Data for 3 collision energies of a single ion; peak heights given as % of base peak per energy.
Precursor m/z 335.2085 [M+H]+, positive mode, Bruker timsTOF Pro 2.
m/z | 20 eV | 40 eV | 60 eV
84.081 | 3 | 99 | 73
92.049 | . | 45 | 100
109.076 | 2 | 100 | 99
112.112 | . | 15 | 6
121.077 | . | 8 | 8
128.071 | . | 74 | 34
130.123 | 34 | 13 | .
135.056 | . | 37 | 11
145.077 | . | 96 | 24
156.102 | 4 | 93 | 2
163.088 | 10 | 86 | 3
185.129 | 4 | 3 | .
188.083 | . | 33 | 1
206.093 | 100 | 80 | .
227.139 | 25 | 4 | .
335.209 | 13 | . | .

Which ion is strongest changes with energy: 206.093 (C10H12N3O2+) at the low end, 92.049 (C6H6N+) at the high end.
FORMULA: C17H26N4O3
SMILES: C1CCC(OCC)CN1C(=O)NCCC(=O)Nc1ccc(C)cn1
